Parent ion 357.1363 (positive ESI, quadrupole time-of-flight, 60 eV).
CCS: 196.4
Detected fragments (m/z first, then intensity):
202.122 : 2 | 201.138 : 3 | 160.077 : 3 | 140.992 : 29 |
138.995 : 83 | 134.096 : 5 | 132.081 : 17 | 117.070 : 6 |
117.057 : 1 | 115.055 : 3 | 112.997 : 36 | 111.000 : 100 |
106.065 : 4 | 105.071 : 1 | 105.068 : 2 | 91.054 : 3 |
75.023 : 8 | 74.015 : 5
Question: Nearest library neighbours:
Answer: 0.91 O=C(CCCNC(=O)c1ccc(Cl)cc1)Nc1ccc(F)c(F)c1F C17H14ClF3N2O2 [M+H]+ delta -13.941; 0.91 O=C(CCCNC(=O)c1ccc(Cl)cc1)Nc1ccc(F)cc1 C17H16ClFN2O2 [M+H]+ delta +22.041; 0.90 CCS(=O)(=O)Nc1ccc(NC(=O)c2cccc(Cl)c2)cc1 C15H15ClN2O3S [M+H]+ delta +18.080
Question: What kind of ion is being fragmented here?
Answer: [M+H]+
Question: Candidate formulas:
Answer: C20H21ClN2O2 (-0.4 ppm), C16H19F3N4S (+2.2 ppm), C11H14F2N10O2 (+5.9 ppm), C10H18F2N6O6 (+9.6 ppm); 82 CHNOPSFCl formulas within 10 ppm
Question: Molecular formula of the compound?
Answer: C20H21ClN2O2
Question: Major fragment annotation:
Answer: 138.995 C7H4ClO+, 132.081 C9H10N+, 111.000 C6H4Cl+
Question: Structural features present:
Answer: amide; benzene ring; aryl chloride
Question: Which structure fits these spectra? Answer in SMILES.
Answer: O=C(CCCNC(=O)c1ccc(Cl)cc1)Nc1ccc2c(c1)CCC2
